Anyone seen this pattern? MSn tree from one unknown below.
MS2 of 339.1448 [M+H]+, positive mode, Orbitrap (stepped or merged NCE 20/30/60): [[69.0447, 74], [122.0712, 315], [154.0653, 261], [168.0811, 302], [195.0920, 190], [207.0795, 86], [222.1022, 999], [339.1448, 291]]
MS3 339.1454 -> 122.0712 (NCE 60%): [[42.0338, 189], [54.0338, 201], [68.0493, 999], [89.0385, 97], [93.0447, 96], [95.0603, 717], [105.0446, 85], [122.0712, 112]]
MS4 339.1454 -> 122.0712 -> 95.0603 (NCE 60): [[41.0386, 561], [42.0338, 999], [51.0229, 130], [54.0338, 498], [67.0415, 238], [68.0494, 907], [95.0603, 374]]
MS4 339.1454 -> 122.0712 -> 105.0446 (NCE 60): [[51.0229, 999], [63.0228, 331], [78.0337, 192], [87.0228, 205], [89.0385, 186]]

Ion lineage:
C18H19N4O3+ -(C12H11NO3)-> C6H8N3+ -(CHN)-> C5H7N2+
C18H19N4O3+ -(C12H11NO3)-> C6H8N3+ -(H3N)-> C6H5N2+
{"formula": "C18H18N4O3", "smiles": "O=C(O)CCC(=O)N1CCc2[nH]cnc2C1c1cccc2[nH]ccc12"}
